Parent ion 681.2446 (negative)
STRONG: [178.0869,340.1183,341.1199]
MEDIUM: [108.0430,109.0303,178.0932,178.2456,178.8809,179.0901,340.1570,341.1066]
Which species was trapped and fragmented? [2M-H]-. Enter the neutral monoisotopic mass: 341.1263. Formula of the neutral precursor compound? C19H19NO5. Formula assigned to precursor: C38H37N2O10-. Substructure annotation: carboxylic acid; amide; benzene ring. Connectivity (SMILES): Cc1cccc(C(CC(=O)O)NC(=O)C2COc3ccccc3O2)c1. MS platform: Bruker timsTOF Pro 2. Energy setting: 40 eV. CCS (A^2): 260.6.
